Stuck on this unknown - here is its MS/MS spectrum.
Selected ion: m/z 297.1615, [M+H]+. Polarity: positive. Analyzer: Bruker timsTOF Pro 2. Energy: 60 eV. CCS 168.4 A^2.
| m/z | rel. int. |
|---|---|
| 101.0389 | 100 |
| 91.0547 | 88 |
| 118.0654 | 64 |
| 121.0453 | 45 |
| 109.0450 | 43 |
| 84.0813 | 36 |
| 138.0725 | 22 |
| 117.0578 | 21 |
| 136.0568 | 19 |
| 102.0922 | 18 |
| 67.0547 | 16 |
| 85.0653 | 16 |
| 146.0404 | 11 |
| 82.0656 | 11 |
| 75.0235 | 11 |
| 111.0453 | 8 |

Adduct [M+H]+ -> M = 297.1615 - 1.0073 = 296.1542 Da
Taking C15H21FN2O3 from the 24 candidates at 10 ppm (+2.0 ppm error, RDBE 6).
Fragments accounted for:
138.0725 C8H9FN+, loss of C7H13NO3
136.0568 C8H7FN+, loss of C7H15NO3
121.0453 C8H6F+, loss of C7H16N2O3
118.0654 C8H8N+, loss of C7H14FNO3
117.0578 C8H7N+, loss of C7H15FNO3
109.0450 C7H6F+, loss of C8H16N2O3; fluorobenzyl
101.0389 C8H5+, loss of C7H17FN2O3
91.0547 C7H7+, loss of C8H15FN2O3; benzyl/tropylium
84.0813 C5H10N+, loss of C10H12FNO3
Verdict: N-[2-(4-fluorophenyl)-2-methoxyethyl]-2-(hydroxymethyl)pyrrolidine-1-carboxamide, formula C15H21FN2O3, SMILES COC(CNC(=O)N1CCCC1CO)c1ccc(F)cc1.
